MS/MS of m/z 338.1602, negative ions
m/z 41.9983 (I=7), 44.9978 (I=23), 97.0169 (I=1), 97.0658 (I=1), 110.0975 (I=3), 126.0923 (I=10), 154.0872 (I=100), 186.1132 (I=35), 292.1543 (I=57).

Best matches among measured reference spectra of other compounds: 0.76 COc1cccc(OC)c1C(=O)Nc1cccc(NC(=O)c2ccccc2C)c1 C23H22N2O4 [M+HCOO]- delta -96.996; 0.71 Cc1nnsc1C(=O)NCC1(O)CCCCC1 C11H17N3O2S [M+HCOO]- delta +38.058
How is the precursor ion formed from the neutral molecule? [M+HCOO]-
Exact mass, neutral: 293.1627
Which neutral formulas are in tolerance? C11H24ClN5O2 (+0.5 ppm), C10H24N5O3P (+1.1 ppm), C14H25F2NOS (-1.7 ppm), C16H23NO4 (-2.4 ppm), C9H20FN7O3 (+2.8 ppm); 7 CHNOPSFCl formulas within 5 ppm
Write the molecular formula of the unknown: C16H23NO4
Any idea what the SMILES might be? CCCCCC(=O)NC(Cc1ccc(O)cc1)C(=O)OC
Identify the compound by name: Defensamide
Which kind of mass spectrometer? Orbitrap ID-X, MSn scans merged into one pseudo-MS2
Energy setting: NCE 15/20/40/60 merged
